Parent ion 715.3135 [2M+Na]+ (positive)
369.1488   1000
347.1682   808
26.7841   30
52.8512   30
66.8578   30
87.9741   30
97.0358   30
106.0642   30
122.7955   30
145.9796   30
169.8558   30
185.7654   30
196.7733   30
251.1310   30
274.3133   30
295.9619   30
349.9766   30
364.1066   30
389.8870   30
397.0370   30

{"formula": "C18H20F2N4O", "smiles": "n1c(C2CCCN(C(=O)c3cccc(C(F)F)c3)C2)n[nH]c1C1CC1", "instrument": "Bruker timsTOF Pro 2", "collision_energy": "20/40/60 eV combined", "ccs": "248.8"}
